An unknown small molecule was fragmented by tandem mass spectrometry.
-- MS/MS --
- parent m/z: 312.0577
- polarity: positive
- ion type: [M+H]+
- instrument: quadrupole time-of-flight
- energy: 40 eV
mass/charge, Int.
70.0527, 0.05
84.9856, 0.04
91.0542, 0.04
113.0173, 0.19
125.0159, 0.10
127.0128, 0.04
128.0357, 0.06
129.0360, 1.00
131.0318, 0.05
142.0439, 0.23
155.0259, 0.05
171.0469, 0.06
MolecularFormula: C13H14ClN3O2S
Identify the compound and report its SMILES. n1nc(NC(=O)COc2ccc(Cl)c(C)c2)sc1CC
